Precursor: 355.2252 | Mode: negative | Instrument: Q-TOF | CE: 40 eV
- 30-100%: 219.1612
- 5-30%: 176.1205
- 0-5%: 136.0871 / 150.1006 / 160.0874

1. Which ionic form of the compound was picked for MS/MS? [M-H]-
2. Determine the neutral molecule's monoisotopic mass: 356.2325
3. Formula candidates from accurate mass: C19H28N6O (0.0 ppm), C17H33N4O2P (-4.6 ppm), C19H33FN2OS (+7.6 ppm), C17H35F2O3P (+9.2 ppm); 27 CHNOPSFCl formulas within 10 ppm
4. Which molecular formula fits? C19H28N6O
5. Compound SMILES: COc1ncc(CN2CC(c3nc(C(C)C)n[nH]3)C(C3CC3)C2)c(C)n1
